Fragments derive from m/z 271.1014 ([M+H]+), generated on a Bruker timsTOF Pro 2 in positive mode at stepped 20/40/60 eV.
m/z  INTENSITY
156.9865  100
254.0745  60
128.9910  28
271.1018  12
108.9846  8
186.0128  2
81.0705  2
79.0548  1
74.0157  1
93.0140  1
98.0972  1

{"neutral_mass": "270.0935", "precursor_ion": "C13H17ClFN2O+", "fragments": "254.0745 C13H14ClFNO+; 156.9865 C7H3ClFO+; 128.9910 C6H3ClF+", "neutral_losses": "H3N (ammonia) to 254.0745", "formula": "C13H16ClFN2O", "groups": "amide; primary amine; benzene ring; piperidine; aryl fluoride; aryl chloride", "smiles": "N1(C(=O)c2ccc(Cl)cc2F)CCCC(N)C1C"}
